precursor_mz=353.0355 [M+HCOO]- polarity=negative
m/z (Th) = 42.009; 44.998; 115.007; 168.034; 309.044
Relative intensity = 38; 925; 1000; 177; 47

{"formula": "C8H8N10S2", "smiles": "Cn1nnnc1Sc1ccc(Sc2nnnn2C)nn1", "instrument": "Orbitrap ID-X", "collision_energy": "15% (normalized)"}
